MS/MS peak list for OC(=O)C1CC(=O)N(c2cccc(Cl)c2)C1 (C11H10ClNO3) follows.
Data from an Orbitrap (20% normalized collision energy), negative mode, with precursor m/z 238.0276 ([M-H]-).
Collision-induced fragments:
-----
m/z: 67.019 Int.: 2 (C4H3O-)
m/z: 99.009 Int.: 100 (C4H3O3-)
m/z: 126.011 Int.: 5 (C6H5ClN-)
m/z: 194.037 Int.: 77 (C10H9ClNO-)
m/z: 208.017 Int.: 13 (C10H7ClNO2-)
m/z: 238.027 Int.: 39 (C11H9ClNO3-)
-----
